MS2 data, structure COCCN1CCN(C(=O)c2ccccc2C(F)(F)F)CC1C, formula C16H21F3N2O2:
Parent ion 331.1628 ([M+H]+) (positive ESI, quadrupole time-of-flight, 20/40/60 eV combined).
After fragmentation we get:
strong (>30%): 173.021 [C8H4F3O+] 331.163 [C16H22F3N2O2+] 145.027 [C7H4F3+] 256.095 [C13H13F3NO+]
medium (5-30%): 274.105 [C13H15F3NO2+] 299.137 [C15H18F3N2O+]
weak (<5%): 102.092 [C5H12NO+] 288.120 [C14H17F3NO2+] 130.029 [C8H4NO+] 95.030 150.035 [C8H5FNO+] 216.064 [C10H9F3NO+]
CCS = 171.6
